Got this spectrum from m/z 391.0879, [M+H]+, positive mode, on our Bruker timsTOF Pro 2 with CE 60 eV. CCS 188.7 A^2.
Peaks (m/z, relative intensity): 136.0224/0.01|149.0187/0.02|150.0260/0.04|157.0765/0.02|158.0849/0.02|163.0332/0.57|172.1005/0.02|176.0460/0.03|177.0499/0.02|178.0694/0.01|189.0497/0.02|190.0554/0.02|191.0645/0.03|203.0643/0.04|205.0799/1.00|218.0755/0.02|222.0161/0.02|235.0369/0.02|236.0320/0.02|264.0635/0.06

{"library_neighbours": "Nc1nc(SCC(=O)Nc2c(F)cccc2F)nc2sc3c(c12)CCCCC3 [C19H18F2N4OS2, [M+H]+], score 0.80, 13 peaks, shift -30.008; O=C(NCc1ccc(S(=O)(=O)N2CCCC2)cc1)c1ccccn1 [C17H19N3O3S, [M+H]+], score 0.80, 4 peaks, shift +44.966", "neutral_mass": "390.0796", "formula": "C15H17F3N4OS2", "fragments": "205.0799 C11H13N2S+, 203.0643 C11H11N2S+", "rdbe": "8", "smiles": "C(Sc1nc(N)c2c3c(sc2n1)CC(C)CC3)C(=O)NCC(F)(F)F"}
